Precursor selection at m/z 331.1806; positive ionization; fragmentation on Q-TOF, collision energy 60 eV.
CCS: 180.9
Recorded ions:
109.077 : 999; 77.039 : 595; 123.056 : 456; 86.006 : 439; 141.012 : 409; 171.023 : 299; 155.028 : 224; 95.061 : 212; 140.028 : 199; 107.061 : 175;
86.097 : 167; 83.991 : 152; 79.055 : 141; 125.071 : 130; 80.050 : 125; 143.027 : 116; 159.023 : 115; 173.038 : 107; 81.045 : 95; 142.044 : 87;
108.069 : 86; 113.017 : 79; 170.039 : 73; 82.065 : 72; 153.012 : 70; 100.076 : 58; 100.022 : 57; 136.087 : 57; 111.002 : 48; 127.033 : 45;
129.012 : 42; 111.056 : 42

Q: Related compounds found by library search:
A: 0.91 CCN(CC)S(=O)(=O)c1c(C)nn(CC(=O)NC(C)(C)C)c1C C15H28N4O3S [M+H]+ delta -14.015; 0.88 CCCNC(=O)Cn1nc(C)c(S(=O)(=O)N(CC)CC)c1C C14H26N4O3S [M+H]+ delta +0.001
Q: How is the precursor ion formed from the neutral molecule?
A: [M+H]+
Q: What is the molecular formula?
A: C14H26N4O3S
Q: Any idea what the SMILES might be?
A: CCN(CC)S(=O)(=O)c1c(C)nn(CC(=O)NC(C)C)c1C
Q: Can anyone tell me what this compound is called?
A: 2-[4-(diethylsulfamoyl)-3,5-dimethyl-1H-pyrazol-1-yl]-N-(propan-2-yl)acetamide
